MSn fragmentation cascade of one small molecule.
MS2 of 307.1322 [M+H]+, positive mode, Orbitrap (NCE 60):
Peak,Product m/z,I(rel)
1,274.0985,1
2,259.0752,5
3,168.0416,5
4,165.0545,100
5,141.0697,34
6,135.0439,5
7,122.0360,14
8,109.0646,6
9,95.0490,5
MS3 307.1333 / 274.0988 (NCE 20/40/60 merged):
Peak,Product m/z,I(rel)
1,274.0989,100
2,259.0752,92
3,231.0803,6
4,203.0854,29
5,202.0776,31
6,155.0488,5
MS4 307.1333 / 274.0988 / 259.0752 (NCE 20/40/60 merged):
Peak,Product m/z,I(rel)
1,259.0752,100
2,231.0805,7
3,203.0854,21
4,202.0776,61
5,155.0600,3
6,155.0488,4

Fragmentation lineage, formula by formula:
C20H19O3+, minus CH5O gives C19H14O2+, minus CH3 gives C18H11O2+
formula: C20H18O3
smiles: COc1ccc(C(=O)Cc2ccc3ccccc3c2)c(OC)c1
